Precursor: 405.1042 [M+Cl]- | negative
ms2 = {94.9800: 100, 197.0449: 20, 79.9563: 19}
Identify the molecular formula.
C20H22N2O3S
Ion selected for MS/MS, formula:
C20H22ClN2O3S-
Elucidated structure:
Cc1ccc(N2C(=O)N(c3cccc(C)c3C)C3CS(=O)(=O)CC32)cc1
Instrument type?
Orbitrap ID-X
Energy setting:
60% (normalized)
